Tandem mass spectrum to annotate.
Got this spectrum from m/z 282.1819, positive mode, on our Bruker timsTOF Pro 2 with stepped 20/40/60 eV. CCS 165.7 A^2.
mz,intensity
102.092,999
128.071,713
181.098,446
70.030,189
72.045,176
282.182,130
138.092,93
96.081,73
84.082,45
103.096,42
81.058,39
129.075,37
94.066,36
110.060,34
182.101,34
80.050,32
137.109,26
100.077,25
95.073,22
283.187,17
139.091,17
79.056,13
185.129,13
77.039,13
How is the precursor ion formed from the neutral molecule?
[M+H]+
If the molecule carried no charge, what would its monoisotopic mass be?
281.1739
PRECURSOR_FORMULA:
C14H24N3O3+
Assignment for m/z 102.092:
C5H12NO+
Fragment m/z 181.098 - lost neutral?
C5H11NO
Deduce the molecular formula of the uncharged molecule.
C14H23N3O3
Structure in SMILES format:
C(C)(CNC(=O)N1CCOCC1C)c1c(C)noc1C
Which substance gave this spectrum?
N-[2-(3,5-dimethyl-1,2-oxazol-4-yl)propyl]-3-methylmorpholine-4-carboxamide
